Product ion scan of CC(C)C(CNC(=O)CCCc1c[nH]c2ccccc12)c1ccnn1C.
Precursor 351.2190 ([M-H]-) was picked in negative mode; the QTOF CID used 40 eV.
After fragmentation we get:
- MAJOR (30-100%): 156.0820 [C11H10N-] 184.0772 [C12H10NO-] 201.1034 [C12H13N2O-] 213.1037 [C13H13N2O-]
- MODERATE (5-30%): 95.0618 [C5H7N2-] 116.0507 [C8H6N-] 121.0770 [C7H9N2-] 130.0661 [C9H8N-] 135.0936 [C8H11N2-] 137.1086 [C8H13N2-] 142.0663 [C10H8N-] 155.0736 182.0615 [C12H8NO-] 351.2203 [C21H27N4O-]
- MINOR (0-5%): 119.0610 [C7H7N2-] 128.0499 [C9H6N-]
